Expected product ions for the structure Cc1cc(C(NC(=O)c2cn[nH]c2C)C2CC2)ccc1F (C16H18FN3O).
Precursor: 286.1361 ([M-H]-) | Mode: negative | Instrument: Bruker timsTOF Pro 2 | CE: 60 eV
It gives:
# mass/charge,int %,Annotation
65.015,2,
80.037,3,C4H4N2-
81.046,100,C4H5N2-
106.041,20,C5H4N3-
CCS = 178.0
